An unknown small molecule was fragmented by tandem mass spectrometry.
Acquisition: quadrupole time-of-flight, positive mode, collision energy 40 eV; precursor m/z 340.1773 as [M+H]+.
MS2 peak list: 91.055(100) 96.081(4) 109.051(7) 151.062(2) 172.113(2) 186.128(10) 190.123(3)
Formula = C18H21N5O2
Smiles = OC1(Cc2nc(-c3ncc[nH]3)no2)CCCN(Cc2ccccc2)C1
